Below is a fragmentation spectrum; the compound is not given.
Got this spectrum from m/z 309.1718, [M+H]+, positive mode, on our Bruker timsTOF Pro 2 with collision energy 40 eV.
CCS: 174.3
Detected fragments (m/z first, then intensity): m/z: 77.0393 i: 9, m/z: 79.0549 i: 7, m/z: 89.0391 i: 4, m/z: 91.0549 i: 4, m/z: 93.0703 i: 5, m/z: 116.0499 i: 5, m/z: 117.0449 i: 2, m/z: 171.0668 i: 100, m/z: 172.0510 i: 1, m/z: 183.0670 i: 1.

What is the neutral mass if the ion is [M+H]+? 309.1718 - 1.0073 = 308.1645 Da.
24 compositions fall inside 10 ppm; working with C18H20N4O (+2.6 ppm; RDBE 11).
Explaining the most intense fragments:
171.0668 C9H7N4+, loss of C9H14O
93.0703 C7H9+, loss of C11H12N4O
91.0549 C7H7+, loss of C11H14N4O
79.0549 C6H7+, loss of C12H14N4O
77.0393 C6H5+, loss of C12H16N4O; phenyl
Best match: N#Cc1nnc2ccccc2c1NC(C1CC1)C(CO)C1CC1 [C18H20N4O]
